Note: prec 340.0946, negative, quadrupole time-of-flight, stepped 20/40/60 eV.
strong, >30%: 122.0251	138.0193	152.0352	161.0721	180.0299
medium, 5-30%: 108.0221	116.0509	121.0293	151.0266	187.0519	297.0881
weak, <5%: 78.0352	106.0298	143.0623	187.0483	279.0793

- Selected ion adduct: [M-H]-
- What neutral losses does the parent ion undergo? CHNO (isocyanic acid) to 297.0881
- So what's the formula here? C17H15N3O5
- Annotation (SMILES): c12ccccc1N(C(=O)COc1ccc([N+](=O)[O-])cc1)C(C(N)=O)C2
- Identity: (2S)-1-[2-(4-nitrophenoxy)acetyl]-2,3-dihydro-1H-indole-2-carboxamide
